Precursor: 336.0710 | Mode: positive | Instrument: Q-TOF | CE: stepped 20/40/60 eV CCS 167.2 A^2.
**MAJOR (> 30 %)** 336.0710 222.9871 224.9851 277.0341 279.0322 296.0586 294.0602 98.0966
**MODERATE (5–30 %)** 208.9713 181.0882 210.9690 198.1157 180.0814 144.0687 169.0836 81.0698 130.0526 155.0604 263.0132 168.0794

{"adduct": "[M+H]+", "neutral_mass": "335.0633", "formula": "C15H18BrN3O", "precursor_ion": "C15H19BrN3O+", "fragments": "294.0602 C13H17BrN3+, 277.0341 C13H14BrN2+, 222.9871 C9H8BrN2+", "neutral_losses": "C2H2O (ketene) to 294.0602", "groups": "amide; aniline nitrogen; nitrile; benzene ring; piperidine; aryl bromide", "smiles": "CC(=O)NCC1CCCN(c2ccc(Br)cc2C#N)C1"}
